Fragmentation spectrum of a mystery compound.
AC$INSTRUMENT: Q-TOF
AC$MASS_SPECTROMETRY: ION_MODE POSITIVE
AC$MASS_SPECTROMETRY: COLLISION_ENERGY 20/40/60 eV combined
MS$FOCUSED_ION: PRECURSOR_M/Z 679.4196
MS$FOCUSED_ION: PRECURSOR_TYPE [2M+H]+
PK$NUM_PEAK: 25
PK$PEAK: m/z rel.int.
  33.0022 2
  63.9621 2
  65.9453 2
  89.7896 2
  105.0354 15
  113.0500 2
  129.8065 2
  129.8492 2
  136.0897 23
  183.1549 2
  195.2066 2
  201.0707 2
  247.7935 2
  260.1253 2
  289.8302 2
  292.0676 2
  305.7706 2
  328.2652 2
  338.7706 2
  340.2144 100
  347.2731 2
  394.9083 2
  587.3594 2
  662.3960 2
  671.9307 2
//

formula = C19H25N5O
smiles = O=C(c1ccccc1)N1CCCC(c2cc(N3CCNCC3)[nH]n2)C1
